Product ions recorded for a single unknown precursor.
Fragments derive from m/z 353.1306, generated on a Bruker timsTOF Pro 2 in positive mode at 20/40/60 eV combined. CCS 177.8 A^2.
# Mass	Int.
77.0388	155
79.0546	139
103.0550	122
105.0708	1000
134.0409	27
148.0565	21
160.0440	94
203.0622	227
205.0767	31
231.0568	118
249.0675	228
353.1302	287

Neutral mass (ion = [M+H]+): 353.1306 - 1.0073 = 352.1233 Da.
Formula: C20H17FN2O3, +2.8 ppm, RDBE 13 (one of 91 candidates at 10 ppm).
Main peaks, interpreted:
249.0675 C12H10FN2O3+, loss of C8H8
231.0568 C12H8FN2O2+, loss of C8H10O
205.0767 C11H10FN2O+, loss of C9H8O2
203.0622 C11H8FN2O+, loss of C9H10O2
160.0440 C9H5FN2+, loss of C11H13O3
79.0546 C6H7+, loss of C14H11FN2O3
77.0388 C6H5+, loss of C14H13FN2O3; phenyl
Each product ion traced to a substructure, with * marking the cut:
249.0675 *OC(=O)c1nn(-c2ccccc2F)c(C)cc1=O
231.0568 *C(=O)c1nn(-c2ccccc2F)c(C)cc1=O
205.0767 *c1nn(-c2ccccc2F)c(C)cc1=O
203.0622 *c1nn(-c2ccccc2F)c(C)cc1=O
Assigned: 2-phenylethyl 1-(2-fluorophenyl)-6-methyl-4-oxo-1,4-dihydropyridazine-3-carboxylate / C20H17FN2O3 / c1(C)cc(=O)c(C(=O)OCCc2ccccc2)nn1-c1ccccc1F
